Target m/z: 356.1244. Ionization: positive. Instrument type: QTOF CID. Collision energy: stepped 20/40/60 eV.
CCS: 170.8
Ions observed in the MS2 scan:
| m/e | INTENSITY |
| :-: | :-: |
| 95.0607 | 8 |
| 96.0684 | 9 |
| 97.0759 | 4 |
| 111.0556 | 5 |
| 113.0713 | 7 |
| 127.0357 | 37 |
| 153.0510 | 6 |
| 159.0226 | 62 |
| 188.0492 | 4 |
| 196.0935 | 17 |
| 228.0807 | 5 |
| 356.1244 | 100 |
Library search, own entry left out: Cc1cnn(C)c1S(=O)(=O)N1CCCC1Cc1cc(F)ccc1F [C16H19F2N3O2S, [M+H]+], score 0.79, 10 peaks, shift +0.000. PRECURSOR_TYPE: [M+H]+. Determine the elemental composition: C16H19F2N3O2S. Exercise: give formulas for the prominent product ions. 196.0935 C11H12F2N+; 153.0510 C9H7F2+; 127.0357 C7H5F2+; 96.0684 C5H8N2+; 95.0607 C5H7N2+. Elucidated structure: Cc1c(S(=O)(=O)N2CCCC2Cc2cc(F)ccc2F)cnn1C.
